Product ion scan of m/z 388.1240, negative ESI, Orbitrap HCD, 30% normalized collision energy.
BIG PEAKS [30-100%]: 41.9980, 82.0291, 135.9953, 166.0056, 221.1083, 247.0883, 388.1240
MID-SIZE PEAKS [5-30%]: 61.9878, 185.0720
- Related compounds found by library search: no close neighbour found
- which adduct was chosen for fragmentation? [M-H]-
- Formulas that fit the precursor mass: C14H29Cl2N3O3S (+1.6 ppm), C20H21ClFN3O2 (+1.7 ppm), C16H19F4N5S (+4.0 ppm), C20H23NO5S (+4.1 ppm), C12H19N7O8 (+4.5 ppm); 57 CHNOPSFCl formulas within 5 ppm
- Which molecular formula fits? C20H21ClFN3O2
- Main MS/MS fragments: 247.0883 C13H12FN2O2-, 185.0720 C11H9N2O-, 82.0291 C4H4NO-, 41.9980 CNO-
- Candidate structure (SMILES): O=C(NCc1ccc(Cl)cc1)NCC1CC(=O)N(Cc2ccc(F)cc2)C1
